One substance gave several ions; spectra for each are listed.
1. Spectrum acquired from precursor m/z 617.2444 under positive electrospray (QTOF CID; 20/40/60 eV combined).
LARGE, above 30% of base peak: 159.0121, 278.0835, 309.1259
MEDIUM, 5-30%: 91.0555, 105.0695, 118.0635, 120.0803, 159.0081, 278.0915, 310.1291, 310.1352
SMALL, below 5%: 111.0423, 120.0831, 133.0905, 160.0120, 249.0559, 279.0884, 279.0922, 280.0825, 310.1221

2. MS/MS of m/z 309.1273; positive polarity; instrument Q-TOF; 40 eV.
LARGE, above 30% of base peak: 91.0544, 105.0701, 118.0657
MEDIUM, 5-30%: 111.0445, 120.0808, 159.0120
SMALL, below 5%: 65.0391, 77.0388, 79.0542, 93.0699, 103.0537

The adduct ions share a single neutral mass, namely 308.1186 from 617.2444 as [2M+H]+; 308.1200 from 309.1273 as [M+H]+.
FORMULA	C15H20N2O3S
FRAGMENTS	from the [2M+H]+ precursor, 309.1259 C15H21N2O3S+, 159.0121 C6H7O3S+, 120.0803 C8H10N+, 105.0695 C8H9+, 91.0555 C7H7+
SMILES	S(=O)(=O)(NCc1ccc(CNC)cc1)c1cc(C)oc1C
